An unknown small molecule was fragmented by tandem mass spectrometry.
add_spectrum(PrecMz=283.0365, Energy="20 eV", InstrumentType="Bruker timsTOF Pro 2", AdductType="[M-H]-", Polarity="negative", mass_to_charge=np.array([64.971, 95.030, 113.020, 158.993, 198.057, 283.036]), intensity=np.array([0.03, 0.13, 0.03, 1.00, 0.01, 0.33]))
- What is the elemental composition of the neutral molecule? C12H10F2N2O2S
- Best-matching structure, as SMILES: O=S(=O)(NCc1ccccn1)c1ccc(F)cc1F
